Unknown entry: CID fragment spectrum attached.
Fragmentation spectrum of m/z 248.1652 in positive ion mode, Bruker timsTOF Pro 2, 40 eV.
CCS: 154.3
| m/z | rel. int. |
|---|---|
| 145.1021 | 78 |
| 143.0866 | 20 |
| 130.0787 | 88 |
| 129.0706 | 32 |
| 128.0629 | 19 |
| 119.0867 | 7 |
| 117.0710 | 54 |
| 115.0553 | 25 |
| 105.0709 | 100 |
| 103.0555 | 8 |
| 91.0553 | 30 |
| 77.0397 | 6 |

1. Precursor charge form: [M+H]+
2. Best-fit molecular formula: C15H21NO2
3. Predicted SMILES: Cc1ccccc1C1CCCN1CCCC(=O)O
